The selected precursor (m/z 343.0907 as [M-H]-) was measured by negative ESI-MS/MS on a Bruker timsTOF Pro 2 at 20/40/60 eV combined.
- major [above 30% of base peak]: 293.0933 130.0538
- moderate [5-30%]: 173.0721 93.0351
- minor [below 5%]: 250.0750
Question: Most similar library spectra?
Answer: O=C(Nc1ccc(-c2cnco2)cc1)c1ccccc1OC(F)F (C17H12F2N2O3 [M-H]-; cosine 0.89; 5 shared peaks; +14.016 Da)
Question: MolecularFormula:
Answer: C18H14F2N2O3
Question: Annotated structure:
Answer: Cc1ncc(-c2ccc(NC(=O)c3ccccc3OC(F)F)cc2)o1
Question: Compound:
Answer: 2-(difluoromethoxy)-N-[4-(2-methyl-1,3-oxazol-5-yl)phenyl]benzamide
